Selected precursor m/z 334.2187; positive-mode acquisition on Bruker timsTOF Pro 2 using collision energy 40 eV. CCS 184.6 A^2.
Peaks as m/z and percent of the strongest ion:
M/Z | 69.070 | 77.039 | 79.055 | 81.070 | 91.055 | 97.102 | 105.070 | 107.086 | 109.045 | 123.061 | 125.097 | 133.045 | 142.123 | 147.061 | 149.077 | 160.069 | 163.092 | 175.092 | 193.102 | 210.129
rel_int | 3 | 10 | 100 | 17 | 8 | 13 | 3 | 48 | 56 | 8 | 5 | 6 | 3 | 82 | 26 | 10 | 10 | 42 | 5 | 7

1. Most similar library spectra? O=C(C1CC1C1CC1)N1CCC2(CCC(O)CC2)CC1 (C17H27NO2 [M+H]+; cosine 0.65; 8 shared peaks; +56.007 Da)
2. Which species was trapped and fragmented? [M+H]+
3. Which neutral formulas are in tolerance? C13H28FN7S (+1.0 ppm), C20H28FNO2 (+3.0 ppm), C12H27N7O4 (-3.1 ppm), C10H26F3N7O2 (+4.2 ppm); 13 CHNOPSFCl formulas within 10 ppm
4. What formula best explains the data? C20H28FNO2
5. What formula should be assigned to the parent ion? C20H29FNO2+
6. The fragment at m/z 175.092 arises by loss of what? C8H17NO2
7. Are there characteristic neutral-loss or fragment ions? 109.045 = fluorobenzyl
8. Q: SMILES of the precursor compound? c1c(F)cccc1C1(CNC(=O)CCC2CCCC2)CCOCC1
